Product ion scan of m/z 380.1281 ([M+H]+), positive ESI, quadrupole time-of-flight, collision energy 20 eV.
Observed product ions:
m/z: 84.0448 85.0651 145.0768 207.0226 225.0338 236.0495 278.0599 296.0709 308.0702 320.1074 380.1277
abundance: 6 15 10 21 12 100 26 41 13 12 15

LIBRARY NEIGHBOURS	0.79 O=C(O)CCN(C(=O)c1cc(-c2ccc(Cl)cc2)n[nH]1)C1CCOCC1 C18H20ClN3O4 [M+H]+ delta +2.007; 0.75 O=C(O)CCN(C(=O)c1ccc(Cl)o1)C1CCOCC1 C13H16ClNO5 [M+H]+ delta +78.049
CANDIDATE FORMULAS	C17H18F5NO3 (+0.4 ppm), C17H21N3O5S (+1.7 ppm), C15H23F2N3O2S2 (+2.2 ppm), C12H19ClFN7O4 (+9.8 ppm); 122 CHNOPSFCl formulas within 10 ppm
FORMULA	C17H21N3O5S
FRAGMENTS	296.0709 C12H14N3O4S+, 278.0599 C12H12N3O3S+, 236.0495 C10H10N3O2S+, 207.0226 C9H7N2O2S+, 85.0651 C5H9O+
SMILES	O=C(O)CCN(C1CCOCC1)S(=O)(=O)c1cnn(-c2ccccc2)c1
NAME	3-[N-(oxan-4-yl)-1-phenyl-1H-pyrazole-4-sulfonamido]propanoic acid
